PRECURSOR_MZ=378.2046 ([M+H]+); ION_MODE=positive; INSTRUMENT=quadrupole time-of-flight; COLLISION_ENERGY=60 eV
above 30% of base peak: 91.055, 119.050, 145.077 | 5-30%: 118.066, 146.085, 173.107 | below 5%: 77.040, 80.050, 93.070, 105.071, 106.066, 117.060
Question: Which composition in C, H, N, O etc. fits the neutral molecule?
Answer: C20H23N7O
Question: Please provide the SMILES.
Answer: C12(CNC(=O)c3cccc(C)c3)CCCC1CN(c1ccc3nnnn3n1)C2
